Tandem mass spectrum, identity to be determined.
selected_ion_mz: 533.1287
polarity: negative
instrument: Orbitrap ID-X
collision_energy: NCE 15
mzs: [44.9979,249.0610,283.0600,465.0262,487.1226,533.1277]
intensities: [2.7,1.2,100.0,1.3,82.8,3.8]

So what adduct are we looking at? [M+HCOO]-. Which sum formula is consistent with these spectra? C24H24O11. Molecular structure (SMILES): COc1cc2c(=O)c(-c3ccc(O)cc3)coc2cc1OC1OC(COC(C)=O)C(O)C(O)C1O. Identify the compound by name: 6''-O-ACETYLGLYCITIN.
